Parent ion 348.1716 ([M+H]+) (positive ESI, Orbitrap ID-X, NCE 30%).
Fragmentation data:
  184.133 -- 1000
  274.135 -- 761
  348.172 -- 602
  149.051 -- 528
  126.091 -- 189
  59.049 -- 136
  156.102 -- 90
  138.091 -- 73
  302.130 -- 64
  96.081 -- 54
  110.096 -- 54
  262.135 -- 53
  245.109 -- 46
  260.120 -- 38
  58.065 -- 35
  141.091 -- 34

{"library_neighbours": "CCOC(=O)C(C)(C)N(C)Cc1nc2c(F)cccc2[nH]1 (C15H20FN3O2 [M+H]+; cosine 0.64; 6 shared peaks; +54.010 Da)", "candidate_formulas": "C18H22FN3O3 (-0.6 ppm), C10H26FN5O5S (+1.3 ppm), C11H19F2N9O2 (+3.9 ppm), C18H25ClF3N (+4.5 ppm), C13H25N5O4S (+4.6 ppm); 24 CHNOPSFCl formulas within 5 ppm", "formula": "C18H22FN3O3", "fragments": "274.135 C15H17FN3O+; 184.133 C10H18NO2+; 149.051 C8H6FN2+", "smiles": "CCOCC(=O)N1CCCC(Cc2nc(-c3ccccc3F)no2)C1"}
